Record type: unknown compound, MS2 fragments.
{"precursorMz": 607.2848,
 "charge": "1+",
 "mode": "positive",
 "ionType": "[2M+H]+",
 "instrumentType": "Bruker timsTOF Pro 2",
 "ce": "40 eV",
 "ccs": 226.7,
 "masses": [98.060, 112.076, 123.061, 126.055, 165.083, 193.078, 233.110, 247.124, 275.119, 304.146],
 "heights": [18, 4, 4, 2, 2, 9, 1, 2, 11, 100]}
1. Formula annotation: C16H18FN3O2
2. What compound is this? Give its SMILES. Cc1cccc(Cc2noc(C3(C)CCC(=O)NC3)n2)c1F
